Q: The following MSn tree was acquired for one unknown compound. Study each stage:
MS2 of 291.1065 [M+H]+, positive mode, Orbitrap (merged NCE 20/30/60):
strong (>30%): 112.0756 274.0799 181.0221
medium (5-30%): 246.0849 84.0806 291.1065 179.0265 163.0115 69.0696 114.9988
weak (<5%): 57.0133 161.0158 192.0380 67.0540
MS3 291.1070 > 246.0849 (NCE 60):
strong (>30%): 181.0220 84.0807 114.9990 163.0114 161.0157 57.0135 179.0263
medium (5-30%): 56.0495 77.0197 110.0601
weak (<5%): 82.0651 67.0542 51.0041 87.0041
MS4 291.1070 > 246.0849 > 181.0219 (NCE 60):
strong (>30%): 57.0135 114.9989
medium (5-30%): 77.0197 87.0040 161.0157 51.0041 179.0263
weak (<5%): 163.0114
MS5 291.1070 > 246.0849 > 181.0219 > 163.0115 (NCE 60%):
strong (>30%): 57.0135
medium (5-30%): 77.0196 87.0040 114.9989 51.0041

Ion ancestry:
C11H14F3N4O2+ -(CH3NO)-> C10H11F3N3O+ -(C2H8FN)-> C8H3F2N2O+ -(H2O)-> C8HF2N2+
formula	C11H13F3N4O2
smiles	NC(=O)C1CCCN(C(=O)c2cc(C(F)(F)F)[nH]n2)C1
